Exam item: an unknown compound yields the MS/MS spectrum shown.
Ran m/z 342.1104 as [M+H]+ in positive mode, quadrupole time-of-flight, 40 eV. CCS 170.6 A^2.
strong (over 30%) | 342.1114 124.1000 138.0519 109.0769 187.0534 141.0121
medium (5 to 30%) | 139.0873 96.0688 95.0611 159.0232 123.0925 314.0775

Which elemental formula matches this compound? C12H18F3N3O3S
Assigned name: 1-[(1-ethyl-3,5-dimethyl-1H-pyrazol-4-yl)sulfonyl]-3-(trifluoromethyl)pyrrolidin-3-ol
Translate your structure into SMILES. CCn1nc(C)c(S(=O)(=O)N2CCC(O)(C(F)(F)F)C2)c1C
